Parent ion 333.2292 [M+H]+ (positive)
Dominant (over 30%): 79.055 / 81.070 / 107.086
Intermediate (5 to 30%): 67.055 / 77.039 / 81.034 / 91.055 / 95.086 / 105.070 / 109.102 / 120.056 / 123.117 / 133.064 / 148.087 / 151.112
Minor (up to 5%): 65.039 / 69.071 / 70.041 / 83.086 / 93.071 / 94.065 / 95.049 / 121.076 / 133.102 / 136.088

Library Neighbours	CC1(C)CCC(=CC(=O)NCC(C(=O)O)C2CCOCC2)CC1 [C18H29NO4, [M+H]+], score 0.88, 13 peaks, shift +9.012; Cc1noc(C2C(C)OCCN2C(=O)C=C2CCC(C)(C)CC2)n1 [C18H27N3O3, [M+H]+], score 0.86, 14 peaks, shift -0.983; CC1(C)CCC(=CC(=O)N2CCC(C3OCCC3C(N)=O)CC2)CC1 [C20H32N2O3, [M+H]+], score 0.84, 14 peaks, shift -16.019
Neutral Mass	332.2212
Formula	C18H28N4O2
Precursor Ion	C18H29N4O2+
Smiles	CC1(C)CCC(=CC(=O)NCC2CC(c3nnc[nH]3)CC2O)CC1
Name	2-(4,4-dimethylcyclohexylidene)-N-{[(1S,2S,4R)-2-hydroxy-4-(4H-1,2,4-triazol-3-yl)cyclopentyl]methyl}acetamide
Instrument	Bruker timsTOF Pro 2
Collision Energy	60 eV
Ccs	190.1
